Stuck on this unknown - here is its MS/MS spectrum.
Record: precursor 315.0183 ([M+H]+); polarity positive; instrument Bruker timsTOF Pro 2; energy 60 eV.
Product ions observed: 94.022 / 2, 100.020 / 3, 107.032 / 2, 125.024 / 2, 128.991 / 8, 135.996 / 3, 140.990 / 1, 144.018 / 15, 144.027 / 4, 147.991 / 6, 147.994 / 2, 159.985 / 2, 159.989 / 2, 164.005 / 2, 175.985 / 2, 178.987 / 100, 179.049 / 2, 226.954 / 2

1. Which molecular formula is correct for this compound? C10H10ClF3N2O2S
2. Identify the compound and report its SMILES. O=S(=O)(NC1CNC1)c1ccc(Cl)cc1C(F)(F)F
